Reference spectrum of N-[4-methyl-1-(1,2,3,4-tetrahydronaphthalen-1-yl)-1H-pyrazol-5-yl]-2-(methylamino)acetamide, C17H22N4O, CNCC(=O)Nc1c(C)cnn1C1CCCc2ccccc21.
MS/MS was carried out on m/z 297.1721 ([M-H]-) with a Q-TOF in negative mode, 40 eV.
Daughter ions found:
HIGH	96.0565 [C4H6N3-] / 122.0361 [C5H4N3O-] / 167.0937 [C7H11N4O-]
